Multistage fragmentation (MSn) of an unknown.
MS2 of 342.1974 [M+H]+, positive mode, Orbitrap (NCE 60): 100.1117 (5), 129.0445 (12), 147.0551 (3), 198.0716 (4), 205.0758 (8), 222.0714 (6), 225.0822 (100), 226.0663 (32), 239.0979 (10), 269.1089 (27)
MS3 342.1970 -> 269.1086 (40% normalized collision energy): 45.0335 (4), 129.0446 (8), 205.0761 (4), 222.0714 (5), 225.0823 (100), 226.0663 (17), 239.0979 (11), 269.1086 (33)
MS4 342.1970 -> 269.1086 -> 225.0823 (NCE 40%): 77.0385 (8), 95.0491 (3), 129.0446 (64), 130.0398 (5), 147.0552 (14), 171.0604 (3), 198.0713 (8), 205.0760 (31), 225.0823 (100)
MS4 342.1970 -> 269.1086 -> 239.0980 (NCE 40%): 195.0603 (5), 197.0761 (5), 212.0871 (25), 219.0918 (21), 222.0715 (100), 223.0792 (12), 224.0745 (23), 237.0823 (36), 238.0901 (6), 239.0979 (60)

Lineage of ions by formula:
C20H25FN3O+ -(C4H11N)-> C16H14FN2O+ -(C2H4O)-> C14H10FN2+
C20H25FN3O+ -(C4H11N)-> C16H14FN2O+ -(CH2O)-> C15H12FN2+
formula: C20H24FN3O
smiles: CCN(CC)CCN1C(=O)c2ccccc2NC1c1cccc(F)c1
